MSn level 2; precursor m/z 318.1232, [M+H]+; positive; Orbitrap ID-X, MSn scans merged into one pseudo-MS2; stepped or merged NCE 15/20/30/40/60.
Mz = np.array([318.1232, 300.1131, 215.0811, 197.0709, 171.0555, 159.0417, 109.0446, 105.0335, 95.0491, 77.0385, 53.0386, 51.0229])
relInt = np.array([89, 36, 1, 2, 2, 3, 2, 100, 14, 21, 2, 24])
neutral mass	317.1164
candidate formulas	C11H25ClNO5P (+0.1 ppm), C19H15N3O2 (-1.6 ppm), C8H20FN5O5S (-3.1 ppm); 27 CHNOPSFCl formulas within 5 ppm
formula	C19H15N3O2
fragments	300.1131 C19H14N3O+; 105.0335 C7H5O+; 77.0385 C6H5+
smiles	O=C(Nc1cccc(NC(=O)c2ccccc2)n1)c1ccccc1
